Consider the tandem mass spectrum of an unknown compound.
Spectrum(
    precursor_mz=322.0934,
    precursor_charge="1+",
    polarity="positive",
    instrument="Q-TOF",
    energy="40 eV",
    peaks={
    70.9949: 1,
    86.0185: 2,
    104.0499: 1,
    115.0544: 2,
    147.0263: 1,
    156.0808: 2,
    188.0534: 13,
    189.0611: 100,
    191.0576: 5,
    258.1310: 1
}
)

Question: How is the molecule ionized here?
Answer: [M+H]+
Question: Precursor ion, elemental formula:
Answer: C16H20NO2S2+
Question: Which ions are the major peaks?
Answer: 189.0611 C11H11NS+; 188.0534 C11H10NS+
Question: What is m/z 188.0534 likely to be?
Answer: C11H10NS+
Question: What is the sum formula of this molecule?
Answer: C16H19NO2S2
Question: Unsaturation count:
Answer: 8
Question: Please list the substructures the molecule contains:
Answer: benzene ring; thiazole
Question: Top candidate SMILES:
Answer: C1(S(=O)(=O)Cc2sc(-c3ccccc3)nc2C)CCCC1
